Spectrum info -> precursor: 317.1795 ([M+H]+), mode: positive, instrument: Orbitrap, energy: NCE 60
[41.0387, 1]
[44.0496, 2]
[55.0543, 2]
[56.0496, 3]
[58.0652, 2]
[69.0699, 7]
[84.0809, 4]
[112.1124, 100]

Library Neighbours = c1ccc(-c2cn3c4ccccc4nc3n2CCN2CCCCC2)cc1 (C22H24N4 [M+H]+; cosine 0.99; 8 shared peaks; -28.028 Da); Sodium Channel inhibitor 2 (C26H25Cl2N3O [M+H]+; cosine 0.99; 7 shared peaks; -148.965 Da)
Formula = C17H24N4S
Fragments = 112.1124 C7H14N+, 84.0809 C5H10N+, 69.0699 C5H9+
Smiles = Cc1ccc(-c2nnc(SCCN3CCCCC3)n2C)cc1
